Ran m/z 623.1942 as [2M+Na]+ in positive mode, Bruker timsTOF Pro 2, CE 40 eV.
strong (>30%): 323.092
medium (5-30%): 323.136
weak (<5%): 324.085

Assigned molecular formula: C15H13FN4O2. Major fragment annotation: 323.092 C15H13FN4NaO2+.
